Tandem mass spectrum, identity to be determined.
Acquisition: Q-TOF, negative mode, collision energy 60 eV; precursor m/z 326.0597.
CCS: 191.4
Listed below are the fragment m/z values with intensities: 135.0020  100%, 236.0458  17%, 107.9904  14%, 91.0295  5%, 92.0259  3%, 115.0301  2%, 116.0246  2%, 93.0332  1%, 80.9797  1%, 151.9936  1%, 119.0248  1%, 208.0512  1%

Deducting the [M-H]- adduct from the precursor gives 326.0597 + 1.0073 = 327.0670 Da.
Note: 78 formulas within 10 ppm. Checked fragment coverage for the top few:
C11H14ClN7OS +0.2 ppm, 100%
C10H14N7O2PS +0.8 ppm, 100%
C16H13N3O3S -2.4 ppm, 100%
Fragment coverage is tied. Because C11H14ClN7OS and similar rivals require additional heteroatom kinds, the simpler C16H13N3O3S is chosen (-2.4 ppm; RDBE 12).
Formulas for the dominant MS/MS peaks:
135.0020 C6H3N2S-, loss of C10H9NO3
107.9904 C5H2NS-, loss of C11H10N2O3
Q: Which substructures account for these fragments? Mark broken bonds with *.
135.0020 *Sc1cc(C#N)ccn1
107.9904 *Sc1cc(*)ccn1
Everything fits COc1ccc(C(=O)NC(=O)CSc2cc(C#N)ccn2)cc1, a C16H13N3O3S molecule.
